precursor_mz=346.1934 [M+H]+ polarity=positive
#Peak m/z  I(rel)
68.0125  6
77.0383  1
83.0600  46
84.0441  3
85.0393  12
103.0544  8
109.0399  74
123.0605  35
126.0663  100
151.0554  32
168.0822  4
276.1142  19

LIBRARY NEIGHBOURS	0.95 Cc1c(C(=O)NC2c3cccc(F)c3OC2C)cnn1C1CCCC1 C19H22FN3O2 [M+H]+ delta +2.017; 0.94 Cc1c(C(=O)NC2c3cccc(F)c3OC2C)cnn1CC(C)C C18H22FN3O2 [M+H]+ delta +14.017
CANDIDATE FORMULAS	C10H27N5O8 (+0.5 ppm), C19H24FN3O2 (+2.5 ppm), C11H23N9O4 (-3.4 ppm), C14H24F5N3O (+6.3 ppm), C12H29F2N5S2 (+8.3 ppm); 39 CHNOPSFCl formulas within 10 ppm
FORMULA	C19H24FN3O2
GROUPS	amide, benzene ring, pyrazole, aryl fluoride
NAME	N-(7-fluoro-2-methyl-2,3-dihydro-1-benzofuran-3-yl)-5-methyl-1-(pentan-3-yl)-1H-pyrazole-4-carboxamide
SMILES	CCC(CC)n1ncc(C(=O)NC2c3cccc(F)c3OC2C)c1C
INSTRUMENT	Bruker timsTOF Pro 2
COLLISION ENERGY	40 eV
CCS	191.2
